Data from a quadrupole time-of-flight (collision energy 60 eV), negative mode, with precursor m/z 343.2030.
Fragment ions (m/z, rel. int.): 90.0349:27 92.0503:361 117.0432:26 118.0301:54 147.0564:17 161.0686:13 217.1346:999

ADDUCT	[M-H]-
FORMULA	C20H28N2O3
GROUPS	amide; benzene ring
SMILES	O=C(CCC1CCCO1)Nc1ccc(C(=O)N2CCCCCC2)cc1
